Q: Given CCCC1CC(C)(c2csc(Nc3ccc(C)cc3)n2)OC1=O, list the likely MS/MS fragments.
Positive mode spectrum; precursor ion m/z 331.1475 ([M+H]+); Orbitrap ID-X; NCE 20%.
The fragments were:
95.013 4
204.102 16
205.105 34
210.059 4
285.142 29
313.137 100
331.147 84
